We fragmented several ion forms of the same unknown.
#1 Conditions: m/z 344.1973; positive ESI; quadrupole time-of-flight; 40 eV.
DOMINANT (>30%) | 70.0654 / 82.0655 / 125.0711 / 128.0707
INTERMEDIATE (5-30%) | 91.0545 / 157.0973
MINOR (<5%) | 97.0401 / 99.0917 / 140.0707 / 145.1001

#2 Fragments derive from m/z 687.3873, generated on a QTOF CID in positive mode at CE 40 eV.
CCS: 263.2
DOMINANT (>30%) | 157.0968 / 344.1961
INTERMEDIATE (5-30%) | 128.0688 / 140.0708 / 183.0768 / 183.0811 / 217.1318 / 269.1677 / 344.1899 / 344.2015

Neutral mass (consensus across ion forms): 343.1900 from 344.1973 as [M+H]+; 343.1900 from 687.3873 as [2M+H]+
- Deduce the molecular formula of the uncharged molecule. C19H25N3O3
- Annotate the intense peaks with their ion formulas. from the [2M+H]+ precursor, 344.1961 C19H26N3O3+, 217.1318 C13H17N2O+, 157.0968 C7H13N2O2+, 140.0708 C7H10NO2+, 128.0688 C6H10NO2+
- Connectivity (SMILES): O=C1COC2(CCN(C(=O)NCC3CC(c4ccccc4)C3)CC2)N1
- Name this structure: 3-oxo-N-[(3-phenylcyclobutyl)methyl]-1-oxa-4,8-diazaspiro[4.5]decane-8-carboxamide
